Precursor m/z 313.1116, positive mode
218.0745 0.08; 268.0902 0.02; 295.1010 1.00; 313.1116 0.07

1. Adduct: [M+H]+
2. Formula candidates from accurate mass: C16H16N4OS (-0.5 ppm), C12H19ClF2N2O3 (-2.9 ppm), C7H16F4N4O5 (-4.4 ppm); 26 CHNOPSFCl formulas within 5 ppm
3. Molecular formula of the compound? C16H16N4OS
4. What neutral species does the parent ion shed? H2O (water) to 295.1010
5. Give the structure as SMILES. c1(NCC(O)c2ccc(SC)cc2)ncnc2ncccc12
6. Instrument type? Orbitrap ID-X
7. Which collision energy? 20% (normalized)
